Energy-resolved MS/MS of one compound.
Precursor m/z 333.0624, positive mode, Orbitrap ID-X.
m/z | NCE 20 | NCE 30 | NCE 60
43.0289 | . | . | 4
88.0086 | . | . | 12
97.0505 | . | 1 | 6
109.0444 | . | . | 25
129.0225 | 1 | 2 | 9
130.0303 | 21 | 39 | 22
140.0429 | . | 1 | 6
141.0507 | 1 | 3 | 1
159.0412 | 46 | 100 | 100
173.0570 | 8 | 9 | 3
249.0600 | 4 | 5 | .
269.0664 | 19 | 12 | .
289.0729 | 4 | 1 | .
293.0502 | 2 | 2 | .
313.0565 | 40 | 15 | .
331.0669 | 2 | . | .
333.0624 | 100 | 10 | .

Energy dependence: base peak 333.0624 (C12H12F3N4O2S+) at low CE -> 159.0412 (C8H6F3+) at high CE.
Which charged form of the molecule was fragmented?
[M+H]+
Peak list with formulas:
313.0565 C12H11F2N4O2S+; 269.0664 C11H11F2N4S+; 159.0412 C8H6F3+; 109.0444 C7H6F+
Formula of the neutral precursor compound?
C12H11F3N4O2S
Q: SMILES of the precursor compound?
COC(=O)Nc1nc(SCc2cccc(C(F)(F)F)c2)n[nH]1
